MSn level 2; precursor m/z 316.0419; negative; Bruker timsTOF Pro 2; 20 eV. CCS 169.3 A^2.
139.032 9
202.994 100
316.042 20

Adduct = [M-H]-
Neutral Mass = 317.0489
Formula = C13H16ClNO4S
Fragments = 202.994 C8H8ClO2S-; 139.032 C8H8Cl-
Smiles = Cc1cc(S(=O)(=O)N2CCCC2C(=O)O)c(C)cc1Cl
